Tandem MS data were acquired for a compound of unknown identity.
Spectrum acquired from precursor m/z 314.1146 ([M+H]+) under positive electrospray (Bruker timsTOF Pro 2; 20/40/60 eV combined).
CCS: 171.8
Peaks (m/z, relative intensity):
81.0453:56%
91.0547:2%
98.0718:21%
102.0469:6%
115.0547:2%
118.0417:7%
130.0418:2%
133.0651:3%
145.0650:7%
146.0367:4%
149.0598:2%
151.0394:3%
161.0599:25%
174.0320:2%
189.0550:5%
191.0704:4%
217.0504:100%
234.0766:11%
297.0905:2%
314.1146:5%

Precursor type [M+H]+; M(neutral) = 314.1146 - 1.0073 = 313.1073 Da.
Q: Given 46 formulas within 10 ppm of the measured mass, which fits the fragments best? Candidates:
C13H16FN3O5 -0.2 ppm, 100%
C9H15N9O2S +1.2 ppm, 100%
C16H15N3O4 +3.4 ppm, 99%
C11H16ClN7O2 +6.1 ppm, 99%
Rather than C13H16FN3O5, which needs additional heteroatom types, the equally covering C16H15N3O4 is selected (+3.4 ppm, RDBE 11).
Working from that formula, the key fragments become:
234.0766 C12H12NO4+, loss of C4H4N2
217.0504 C12H9O4+, loss of C4H7N3
189.0550 C11H9O3+, loss of C5H7N3O
161.0599 C10H9O2+, loss of C6H7N3O2
145.0650 C10H9O+, loss of C6H7N3O3
118.0417 C6H4N3+, loss of C10H12O4
102.0469 C8H6+, loss of C8H10N3O4
98.0718 C4H8N3+, loss of C12H8O4
81.0453 C4H5N2+, loss of C12H11NO4
Here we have 2-(7-methoxy-2-oxo-2H-chromen-4-yl)-N-[(1H-pyrazol-3-yl)methyl]acetamide, C16H15N3O4, whose SMILES is COc1ccc2c(CC(=O)NCc3cc[nH]n3)cc(=O)oc2c1.
